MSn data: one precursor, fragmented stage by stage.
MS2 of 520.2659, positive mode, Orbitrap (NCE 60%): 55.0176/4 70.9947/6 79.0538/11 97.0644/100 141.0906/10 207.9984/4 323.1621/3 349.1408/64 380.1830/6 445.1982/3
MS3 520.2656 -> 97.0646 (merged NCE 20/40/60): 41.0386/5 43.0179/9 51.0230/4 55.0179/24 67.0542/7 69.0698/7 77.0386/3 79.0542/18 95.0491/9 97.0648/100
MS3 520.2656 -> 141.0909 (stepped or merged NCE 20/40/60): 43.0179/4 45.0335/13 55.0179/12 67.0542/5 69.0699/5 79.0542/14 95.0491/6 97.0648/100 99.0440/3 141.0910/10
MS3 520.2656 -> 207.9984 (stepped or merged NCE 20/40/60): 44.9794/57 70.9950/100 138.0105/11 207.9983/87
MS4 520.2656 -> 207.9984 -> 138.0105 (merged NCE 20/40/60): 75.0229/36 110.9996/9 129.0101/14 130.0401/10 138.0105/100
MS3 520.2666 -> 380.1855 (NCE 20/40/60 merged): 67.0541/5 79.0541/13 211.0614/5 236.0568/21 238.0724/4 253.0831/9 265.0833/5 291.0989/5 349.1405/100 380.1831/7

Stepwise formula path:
C27H34N7O4+ -(C21H25N7O3)-> C6H9O+
C27H34N7O4+ -(C19H21N7O2)-> C8H13O2+
Ion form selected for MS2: [M+H]+. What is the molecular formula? C27H33N7O4. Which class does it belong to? N-phenylureas. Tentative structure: CNC(=O)Nc1ccc(-c2nc(N3CC4CCC(C3)O4)c3cnn(C4CCC5(CC4)OCCO5)c3n2)cc1.
